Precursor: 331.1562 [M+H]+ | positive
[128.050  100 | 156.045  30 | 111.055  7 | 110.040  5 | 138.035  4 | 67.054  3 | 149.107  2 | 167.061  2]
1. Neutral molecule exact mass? 330.1492
2. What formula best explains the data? C17H19FN4O2
3. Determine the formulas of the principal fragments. 138.035 C7H5FNO+; 111.055 C5H7N2O+; 110.040 C6H5FN+
4. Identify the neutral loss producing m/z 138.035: C10H15N3O
5. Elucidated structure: Cc1ccc(OCC2CCN(C(=O)c3cc(C)c(F)cn3)C2)nn1
6. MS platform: Orbitrap ID-X
7. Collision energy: NCE 60
